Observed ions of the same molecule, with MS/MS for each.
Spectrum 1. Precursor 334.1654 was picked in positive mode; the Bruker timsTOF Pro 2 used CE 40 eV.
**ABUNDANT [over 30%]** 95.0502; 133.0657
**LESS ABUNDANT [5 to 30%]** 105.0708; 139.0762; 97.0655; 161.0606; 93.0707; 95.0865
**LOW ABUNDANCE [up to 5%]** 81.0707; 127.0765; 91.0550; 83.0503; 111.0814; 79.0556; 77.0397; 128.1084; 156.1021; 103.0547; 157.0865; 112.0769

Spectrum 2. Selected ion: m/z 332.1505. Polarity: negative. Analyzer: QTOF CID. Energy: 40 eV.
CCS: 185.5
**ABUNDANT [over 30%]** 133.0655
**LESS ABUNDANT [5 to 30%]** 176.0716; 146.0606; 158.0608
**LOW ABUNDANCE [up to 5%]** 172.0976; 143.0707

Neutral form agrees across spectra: 333.1581 from 334.1654 as [M+H]+; 333.1578 from 332.1505 as [M-H]-.
{"formula": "C18H23NO5", "fragments": "from the [M+H]+ precursor, 139.0762 C8H11O2+, 133.0657 C9H9O+, 105.0708 C8H9+, 97.0655 C6H9O+, 95.0502 C6H7O+", "smiles": "O=C(NCC(C(=O)O)C1CCOCC1)C1COc2ccccc2C1"}
